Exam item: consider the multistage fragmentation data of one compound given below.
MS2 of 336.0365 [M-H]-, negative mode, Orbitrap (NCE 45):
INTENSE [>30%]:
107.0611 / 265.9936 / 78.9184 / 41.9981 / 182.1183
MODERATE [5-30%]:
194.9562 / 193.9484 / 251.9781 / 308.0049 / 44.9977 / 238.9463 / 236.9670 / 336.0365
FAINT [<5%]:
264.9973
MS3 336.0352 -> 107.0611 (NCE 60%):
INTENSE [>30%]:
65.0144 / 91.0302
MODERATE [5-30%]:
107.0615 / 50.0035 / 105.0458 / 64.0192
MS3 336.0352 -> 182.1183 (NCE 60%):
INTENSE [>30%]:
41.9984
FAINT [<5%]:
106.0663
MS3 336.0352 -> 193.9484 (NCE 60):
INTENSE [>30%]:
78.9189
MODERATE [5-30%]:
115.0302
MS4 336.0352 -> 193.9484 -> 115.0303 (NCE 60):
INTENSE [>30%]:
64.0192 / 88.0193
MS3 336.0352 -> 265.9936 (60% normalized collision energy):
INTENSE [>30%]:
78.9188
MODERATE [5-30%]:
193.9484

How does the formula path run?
C14H15BrN3O2- -(C7H12NO2)-> C7H3BrN2- -(Br)-> C7H3N2-
C14H15BrN3O2- -(C4H6O)-> C10H9BrN3O-
- Best-fit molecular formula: C14H16BrN3O2
- Structure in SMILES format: C(=O)(c1cc(Br)cc2[nH]cnc12)N(C)CC1(O)CCC1
- Which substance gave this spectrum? 6-bromo-N-[(1-hydroxycyclobutyl)methyl]-N-methyl-1H-1,3-benzodiazole-4-carboxamide
